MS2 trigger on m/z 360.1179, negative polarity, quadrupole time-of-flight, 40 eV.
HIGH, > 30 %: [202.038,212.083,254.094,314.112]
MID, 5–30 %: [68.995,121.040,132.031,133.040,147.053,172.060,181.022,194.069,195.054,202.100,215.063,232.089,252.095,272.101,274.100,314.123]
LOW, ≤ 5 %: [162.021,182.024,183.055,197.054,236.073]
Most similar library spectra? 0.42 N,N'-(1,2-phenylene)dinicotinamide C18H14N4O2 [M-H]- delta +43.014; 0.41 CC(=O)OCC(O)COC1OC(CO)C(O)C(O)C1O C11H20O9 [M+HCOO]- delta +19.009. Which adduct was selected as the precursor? [M+HCOO]-. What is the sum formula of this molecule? C14H16F3N3O2. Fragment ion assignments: 314.112 C14H15F3N3O2-; 254.094 C14H12N3O2-; 232.089 C12H11FN3O-; 212.083 C12H10N3O-; 181.022 C8H3F2N2O-; 133.040 C7H5N2O-; 121.040 C6H5N2O-; 68.995 CF3-. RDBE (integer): 7. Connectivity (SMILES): CC(=O)NC1CCC(C(F)(F)F)N(C(=O)c2cccnc2)C1.
